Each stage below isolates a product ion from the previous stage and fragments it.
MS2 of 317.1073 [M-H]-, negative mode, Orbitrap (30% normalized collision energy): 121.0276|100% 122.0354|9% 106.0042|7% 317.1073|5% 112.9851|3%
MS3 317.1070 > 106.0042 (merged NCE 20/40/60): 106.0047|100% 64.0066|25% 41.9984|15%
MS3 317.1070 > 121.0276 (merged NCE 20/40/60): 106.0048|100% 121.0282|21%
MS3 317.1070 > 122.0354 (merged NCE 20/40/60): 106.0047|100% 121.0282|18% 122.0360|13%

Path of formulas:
C15H17N4O2S- -(C11H17NOS)-> C4N3O-
C15H17N4O2S- -(C10H14NOS)-> C5H3N3O-
C15H17N4O2S- -(C10H13NOS)-> C5H4N3O-
1. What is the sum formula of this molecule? C15H18N4O2S
2. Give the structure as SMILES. Cc1nc(C#N)c(NCC(c2cccs2)N2CCOCC2)o1
